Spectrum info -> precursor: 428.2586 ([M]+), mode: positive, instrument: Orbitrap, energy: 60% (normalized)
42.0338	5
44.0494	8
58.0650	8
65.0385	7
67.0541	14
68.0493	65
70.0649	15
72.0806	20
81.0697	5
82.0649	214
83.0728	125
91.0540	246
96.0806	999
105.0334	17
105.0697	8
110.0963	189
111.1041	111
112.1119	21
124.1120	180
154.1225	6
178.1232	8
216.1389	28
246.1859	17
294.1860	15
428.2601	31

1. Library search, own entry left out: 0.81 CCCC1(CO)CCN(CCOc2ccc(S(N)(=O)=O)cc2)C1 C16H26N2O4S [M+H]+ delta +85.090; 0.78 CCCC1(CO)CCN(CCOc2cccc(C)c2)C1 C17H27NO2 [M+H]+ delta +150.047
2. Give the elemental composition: C29H34NO2+
3. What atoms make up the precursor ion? C29H34NO2+
4. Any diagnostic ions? 91.0540 = benzyl/tropylium
5. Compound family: Benzenoids > Benzene and substituted derivatives > Diphenylmethanes
6. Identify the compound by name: Umeclidinium
7. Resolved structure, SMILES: OC(c1ccccc1)(c1ccccc1)C12CC[N+](CCOCc3ccccc3)(CC1)CC2
